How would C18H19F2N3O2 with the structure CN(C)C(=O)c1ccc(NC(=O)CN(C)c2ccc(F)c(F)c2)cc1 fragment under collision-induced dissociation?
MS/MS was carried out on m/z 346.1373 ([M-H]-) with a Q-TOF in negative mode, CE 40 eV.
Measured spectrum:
163.088 100 C9H11N2O-
148.065 18 C8H8N2O-
167.020 13 C8H3F2NO-
119.038 8 C7H5NO-
203.083 4 C11H11N2O2-
113.020 3 C6H3F2-
147.057 3
91.043 3
